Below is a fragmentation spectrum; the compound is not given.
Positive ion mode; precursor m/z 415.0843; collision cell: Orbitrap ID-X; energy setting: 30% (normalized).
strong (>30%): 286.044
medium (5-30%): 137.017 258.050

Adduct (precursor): [M+H]+. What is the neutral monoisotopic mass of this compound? 414.0762. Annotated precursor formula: C20H14F3N4OS+. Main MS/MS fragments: 286.044 C14H9FN3OS+, 258.050 C13H9FN3S+. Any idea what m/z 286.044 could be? C14H9FN3OS+. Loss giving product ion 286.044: C6H5F2N. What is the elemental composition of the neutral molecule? C20H13F3N4OS. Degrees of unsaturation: 15. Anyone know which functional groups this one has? amide, thioether, benzene ring, pyrazole, aryl fluoride. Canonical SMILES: O=C(CSc1nccn2nc(-c3ccc(F)cc3)cc12)Nc1ccc(F)cc1F.
